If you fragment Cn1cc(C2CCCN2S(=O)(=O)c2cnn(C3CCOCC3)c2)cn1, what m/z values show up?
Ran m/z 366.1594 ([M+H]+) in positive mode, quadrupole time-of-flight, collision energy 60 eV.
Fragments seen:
> 30 %:
95.0614 [C5H7N2+], 108.0563 [C5H6N3+], 122.0721 [C6H8N3+], 130.9917 [C3H3N2O2S+]
5–30 %:
70.0664 [C4H8N+], 109.0768 [C6H9N2+], 121.0769 [C7H9N2+], 150.1034 [C8H12N3+]
CCS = 194.4
